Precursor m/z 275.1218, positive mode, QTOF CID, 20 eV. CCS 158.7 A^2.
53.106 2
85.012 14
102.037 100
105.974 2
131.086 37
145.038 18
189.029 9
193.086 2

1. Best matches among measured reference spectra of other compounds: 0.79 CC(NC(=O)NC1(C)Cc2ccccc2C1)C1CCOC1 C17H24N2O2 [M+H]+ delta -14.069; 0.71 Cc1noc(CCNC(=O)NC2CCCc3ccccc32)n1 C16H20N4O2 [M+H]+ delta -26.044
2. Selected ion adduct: [M+H-H2O]+
3. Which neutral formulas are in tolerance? C13H14F2N6 (+1.0 ppm), C15H20N2O2S (+1.8 ppm), C14H25ClO2S (-4.4 ppm), C7H16F4N6O2 (-6.8 ppm); 29 CHNOPSFCl formulas within 10 ppm
4. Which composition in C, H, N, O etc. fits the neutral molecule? C15H20N2O2S
5. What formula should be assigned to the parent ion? C15H19N2OS+
6. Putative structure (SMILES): CC1c2ccccc2CC1NC(=O)NC1CCS(=O)C1
7. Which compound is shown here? rac-3-[(1R,2S)-1-methyl-2,3-dihydro-1H-inden-2-yl]-1-(1-oxo-1lambda4-thiolan-3-yl)urea
